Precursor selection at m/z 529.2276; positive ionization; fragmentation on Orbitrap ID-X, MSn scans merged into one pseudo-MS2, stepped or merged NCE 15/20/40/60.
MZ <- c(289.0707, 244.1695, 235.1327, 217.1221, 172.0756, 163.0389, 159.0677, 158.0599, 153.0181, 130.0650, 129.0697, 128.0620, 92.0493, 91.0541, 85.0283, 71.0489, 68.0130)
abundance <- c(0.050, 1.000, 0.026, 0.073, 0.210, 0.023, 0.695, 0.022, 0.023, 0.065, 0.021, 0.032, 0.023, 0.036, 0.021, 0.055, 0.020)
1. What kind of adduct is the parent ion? [M+H]+
2. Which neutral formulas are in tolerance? C25H36O12 (-0.7 ppm), C20H39ClFN6O3PS (-2.1 ppm), C14H39Cl2N10O5P (-3.1 ppm); 196 CHNOPSFCl formulas within 5 ppm
3. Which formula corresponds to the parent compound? C25H36O12
4. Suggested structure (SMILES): OCC=CC#CC#CC=CCCC(CCO)OC1OC(CO)C(O)C(O)C1OC1OCC(O)C(O)C1O
5. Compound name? Coreoside b
